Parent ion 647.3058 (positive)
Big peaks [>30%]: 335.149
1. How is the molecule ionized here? [2M+Na]+
2. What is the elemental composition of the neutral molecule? C17H20N4O2
3. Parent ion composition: C34H40N8NaO4+
4. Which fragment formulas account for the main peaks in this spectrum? 335.149 C17H20N4NaO2+
5. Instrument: Bruker timsTOF Pro 2
6. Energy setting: stepped 20/40/60 eV
7. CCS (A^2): 246.1
